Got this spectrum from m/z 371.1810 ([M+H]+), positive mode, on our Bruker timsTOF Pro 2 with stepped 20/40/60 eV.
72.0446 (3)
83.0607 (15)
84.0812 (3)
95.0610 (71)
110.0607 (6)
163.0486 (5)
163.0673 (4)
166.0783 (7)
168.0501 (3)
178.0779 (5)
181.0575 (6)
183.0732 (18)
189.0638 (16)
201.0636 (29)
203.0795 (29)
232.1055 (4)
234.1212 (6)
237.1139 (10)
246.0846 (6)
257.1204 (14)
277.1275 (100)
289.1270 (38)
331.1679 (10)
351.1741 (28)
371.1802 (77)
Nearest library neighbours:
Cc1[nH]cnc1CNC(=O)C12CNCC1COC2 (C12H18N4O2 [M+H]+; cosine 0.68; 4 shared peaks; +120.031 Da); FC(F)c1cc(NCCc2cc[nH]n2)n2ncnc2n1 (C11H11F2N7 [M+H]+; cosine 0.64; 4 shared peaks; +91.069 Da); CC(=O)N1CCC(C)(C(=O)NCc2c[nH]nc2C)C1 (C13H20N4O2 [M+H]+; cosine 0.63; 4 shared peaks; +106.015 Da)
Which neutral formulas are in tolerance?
C18H24F6O (+1.6 ppm), C16H21F3N6O (+2.2 ppm), C15H32Cl2N4S (+3.4 ppm), C18H30ClF3S (+7.7 ppm); 72 CHNOPSFCl formulas within 10 ppm
Which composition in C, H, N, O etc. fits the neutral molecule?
C16H21F3N6O
Which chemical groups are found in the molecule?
urea; imidazole; pyrazole; trifluoromethyl
Annotated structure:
Cc1n[nH]cc1CNC(=O)N(C)CC1CCc2nc(C(F)(F)F)cn2C1
